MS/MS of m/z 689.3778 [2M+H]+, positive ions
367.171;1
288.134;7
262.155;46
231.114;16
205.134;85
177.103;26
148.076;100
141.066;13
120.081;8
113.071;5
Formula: C18H24N4O3
Precursor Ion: C36H49N8O6+
Fragments: 288.134 C15H18N3O3+; 262.155 C14H20N3O2+; 231.114 C13H15N2O2+; 205.134 C12H17N2O+; 177.103 C10H13N2O+; 148.076 C9H10NO+; 141.066 C6H9N2O2+; 120.081 C8H10N+
Groups: amide, urea, benzene ring
Smiles: CNC(=O)c1ccc(CN(C(=O)CNC(=O)NC2CC2)C2CC2)cc1
Instrument: Bruker timsTOF Pro 2
Collision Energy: 60 eV
Ccs: 250.6
